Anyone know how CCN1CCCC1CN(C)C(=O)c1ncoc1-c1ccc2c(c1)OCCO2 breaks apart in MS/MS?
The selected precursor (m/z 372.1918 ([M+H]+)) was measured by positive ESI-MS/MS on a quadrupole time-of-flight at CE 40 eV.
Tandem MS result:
84.0815 : 16 C5H10N+, 98.0969 : 2 C6H12N+, 112.1127 : 100 C7H14N+, 174.0554 : 4 C10H8NO2+, 202.0506 : 4 C11H8NO3+, 230.0453 : 13 C12H8NO4+
Ion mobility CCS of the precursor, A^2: 186.3
